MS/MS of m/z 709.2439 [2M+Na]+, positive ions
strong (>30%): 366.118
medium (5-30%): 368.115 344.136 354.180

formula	C16H25NO3S2
instrument	Bruker timsTOF Pro 2
collision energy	stepped 20/40/60 eV
ccs	248.1
